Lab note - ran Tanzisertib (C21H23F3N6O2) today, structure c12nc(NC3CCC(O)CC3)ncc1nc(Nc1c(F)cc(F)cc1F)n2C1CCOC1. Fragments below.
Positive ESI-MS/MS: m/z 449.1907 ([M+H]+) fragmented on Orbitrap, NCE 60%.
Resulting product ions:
- large, >30%: 281.0763	81.0695
- medium, 5-30%: 79.0539	109.0505	351.1182	71.0488
- small, <5%: 261.0690
